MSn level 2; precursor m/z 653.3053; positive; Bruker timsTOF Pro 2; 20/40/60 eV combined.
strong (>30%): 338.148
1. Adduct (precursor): [2M+Na]+
2. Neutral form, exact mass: 315.1583
3. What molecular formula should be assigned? C17H21N3O3
4. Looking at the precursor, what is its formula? C34H42N6NaO6+
5. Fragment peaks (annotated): 338.148 C17H21N3NaO3+
